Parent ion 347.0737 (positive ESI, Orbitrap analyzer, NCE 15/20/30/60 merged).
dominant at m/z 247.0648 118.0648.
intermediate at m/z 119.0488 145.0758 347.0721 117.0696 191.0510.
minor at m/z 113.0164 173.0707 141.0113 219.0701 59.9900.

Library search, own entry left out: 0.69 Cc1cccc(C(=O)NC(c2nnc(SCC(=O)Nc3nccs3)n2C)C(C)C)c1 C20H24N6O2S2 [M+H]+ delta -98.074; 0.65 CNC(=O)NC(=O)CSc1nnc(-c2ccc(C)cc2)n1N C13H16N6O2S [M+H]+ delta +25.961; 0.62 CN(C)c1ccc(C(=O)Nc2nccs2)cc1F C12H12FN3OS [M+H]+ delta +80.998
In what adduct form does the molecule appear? [M+H]+
Formula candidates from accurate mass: C14H14N6OS2 (-1.8 ppm), C10H16F6O4S (-2.7 ppm), C11H20FO7PS (+3.7 ppm); 60 CHNOPSFCl formulas within 5 ppm
Elemental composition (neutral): C14H14N6OS2
Structure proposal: Cc1ccc(-c2nnc(SCC(=O)Nc3nccs3)n2N)cc1
